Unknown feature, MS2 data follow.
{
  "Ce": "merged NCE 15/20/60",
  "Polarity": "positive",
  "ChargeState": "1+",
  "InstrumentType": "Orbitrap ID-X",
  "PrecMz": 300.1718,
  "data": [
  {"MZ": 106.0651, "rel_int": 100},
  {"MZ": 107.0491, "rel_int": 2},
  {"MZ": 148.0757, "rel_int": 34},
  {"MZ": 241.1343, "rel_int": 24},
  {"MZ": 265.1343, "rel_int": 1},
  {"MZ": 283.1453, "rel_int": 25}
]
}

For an [M+NH4]+ ion, the uncharged species has mass 300.1718 - 18.0338 = 282.1380 Da.
Q: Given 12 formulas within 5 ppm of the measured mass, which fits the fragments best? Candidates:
C14H19FN2O3 0.0 ppm, 99%
C15H23O3P -1.8 ppm, 86%
C17H18N2O2 +4.1 ppm, 99%
Result: C17H18N2O2 (+4.1 ppm, RDBE 10). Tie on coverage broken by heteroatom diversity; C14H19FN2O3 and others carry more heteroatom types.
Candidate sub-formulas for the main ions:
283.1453 C17H19N2O2+, loss of ammonia from the adduct (H3N)
241.1343 C15H17N2O+, loss of C2H5NO
148.0757 C9H10NO+, loss of C8H12N2O
106.0651 C7H8N+, loss of C10H14N2O2
Correct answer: CC(=O)Nc1ccc(Cc2ccc(NC(C)=O)cc2)cc1 with formula C17H18N2O2
